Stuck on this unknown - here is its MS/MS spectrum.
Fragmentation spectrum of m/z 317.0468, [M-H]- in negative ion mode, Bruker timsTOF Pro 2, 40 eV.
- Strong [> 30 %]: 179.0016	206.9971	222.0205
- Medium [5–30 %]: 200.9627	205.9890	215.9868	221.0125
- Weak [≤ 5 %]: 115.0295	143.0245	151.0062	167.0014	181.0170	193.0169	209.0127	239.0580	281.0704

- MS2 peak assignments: 206.9971 C9H4ClN2O2-; 205.9890 C9H3ClN2O2-; 179.0016 C8H4ClN2O-
- Note: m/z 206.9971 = C9H4ClN2O2-
- Composition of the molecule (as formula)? C13H16Cl2N2O3
- Functional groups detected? amide; benzene ring; aryl chloride
- Molecular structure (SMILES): CC(=O)Nc1cc(Cl)c(NC(=O)COC(C)C)c(Cl)c1
